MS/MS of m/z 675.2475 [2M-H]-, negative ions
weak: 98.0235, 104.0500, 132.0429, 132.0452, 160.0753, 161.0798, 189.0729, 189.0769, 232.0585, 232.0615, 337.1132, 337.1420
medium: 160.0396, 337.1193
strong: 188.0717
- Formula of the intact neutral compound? C19H18N2O4
- Ion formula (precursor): C38H35N4O8-
- Which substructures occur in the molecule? carboxylic acid; amide; lactam; benzene ring
- Annotation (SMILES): O=C(O)c1ccc(CNC(=O)C2CC(=O)N(c3ccccc3)C2)cc1
- Instrument: Bruker timsTOF Pro 2
- CE: 60 eV
- Collision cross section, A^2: 259.0
